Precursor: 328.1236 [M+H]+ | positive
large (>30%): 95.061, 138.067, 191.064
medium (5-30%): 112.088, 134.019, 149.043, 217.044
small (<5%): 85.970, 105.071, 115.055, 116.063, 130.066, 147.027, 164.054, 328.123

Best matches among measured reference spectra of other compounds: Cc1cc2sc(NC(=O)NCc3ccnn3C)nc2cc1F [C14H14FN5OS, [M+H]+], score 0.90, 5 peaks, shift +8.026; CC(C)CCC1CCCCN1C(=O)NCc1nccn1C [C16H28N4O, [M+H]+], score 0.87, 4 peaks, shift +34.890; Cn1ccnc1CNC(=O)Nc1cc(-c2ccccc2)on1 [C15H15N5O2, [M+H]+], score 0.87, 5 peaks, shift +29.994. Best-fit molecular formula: C16H17N5OS. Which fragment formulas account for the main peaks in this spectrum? 217.044 C11H9N2OS+; 191.064 C10H11N2S+; 138.067 C6H8N3O+; 112.088 C5H10N3+; 95.061 C5H7N2+. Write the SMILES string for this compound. Cc1ccccc1-c1cnc(NC(=O)NCc2nccn2C)s1. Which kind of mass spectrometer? Bruker timsTOF Pro 2. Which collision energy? stepped 20/40/60 eV. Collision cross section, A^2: 184.9.
